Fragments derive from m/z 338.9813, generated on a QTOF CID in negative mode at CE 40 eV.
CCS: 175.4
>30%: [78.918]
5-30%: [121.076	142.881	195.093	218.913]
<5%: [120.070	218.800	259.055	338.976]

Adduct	[M-H]-
Formula	C13H13BrN2O2S
Fragments	259.055 C13H11N2O2S-; 218.913 C6H4BrO2S-; 121.076 C7H9N2-; 120.070 C7H8N2-; 78.918 Br-
Neutral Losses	BrH (hydrogen bromide) to 259.055
Smiles	N(c1ccc(C)nc1C)S(=O)(=O)c1ccccc1Br
Name	2-bromo-N-(2,6-dimethylpyridin-3-yl)benzene-1-sulfonamide
